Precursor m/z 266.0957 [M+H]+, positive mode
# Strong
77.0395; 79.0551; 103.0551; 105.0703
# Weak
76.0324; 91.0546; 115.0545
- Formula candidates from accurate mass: C12H15N3O2S (-0.3 ppm), C10H9F2N7 (-1.2 ppm), C7H16ClN7S (+2.9 ppm), C7H15F4N3OS (+4.6 ppm), C10H20NO3PS (-6.5 ppm); 24 CHNOPSFCl formulas within 10 ppm
- Assigned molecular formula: C12H15N3O2S
- Fragment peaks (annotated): 103.0551 C8H7+; 79.0551 C6H7+; 77.0395 C6H5+
- What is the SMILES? COc1ccc(C)cc1Cn1cnnc1S(C)=O
- MS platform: Bruker timsTOF Pro 2
- Which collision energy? 60 eV
- CCS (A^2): 235.1
